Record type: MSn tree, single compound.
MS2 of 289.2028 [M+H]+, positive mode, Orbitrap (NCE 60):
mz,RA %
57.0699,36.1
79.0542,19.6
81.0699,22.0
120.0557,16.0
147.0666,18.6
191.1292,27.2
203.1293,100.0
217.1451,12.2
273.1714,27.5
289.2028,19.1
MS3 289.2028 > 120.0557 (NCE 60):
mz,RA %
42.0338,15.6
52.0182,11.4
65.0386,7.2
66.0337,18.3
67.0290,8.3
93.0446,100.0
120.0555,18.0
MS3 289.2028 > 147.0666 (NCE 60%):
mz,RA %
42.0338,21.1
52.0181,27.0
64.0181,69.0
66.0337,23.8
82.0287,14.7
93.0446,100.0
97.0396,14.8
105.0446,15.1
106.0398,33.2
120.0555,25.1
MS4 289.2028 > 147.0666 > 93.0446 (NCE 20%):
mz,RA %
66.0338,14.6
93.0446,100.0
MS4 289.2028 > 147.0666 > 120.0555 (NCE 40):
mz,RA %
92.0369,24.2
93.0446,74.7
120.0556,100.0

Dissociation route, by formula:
C16H25N4O+ -(C10H19NO)-> C6H6N3+
C16H25N4O+ -(C9H18O)-> C7H7N4+ -(C2H2N2)-> C5H5N2+
C16H25N4O+ -(C9H18O)-> C7H7N4+ -(CHN)-> C6H6N3+
Q: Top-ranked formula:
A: C16H24N4O
Q: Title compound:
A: (1-{2-tert-butylpyrazolo[1,5-a]pyrazin-4-yl}piperidin-4-yl)methanol
Q: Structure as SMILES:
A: C1CN(c2nccn3nc(C(C)(C)C)cc23)CCC1CO
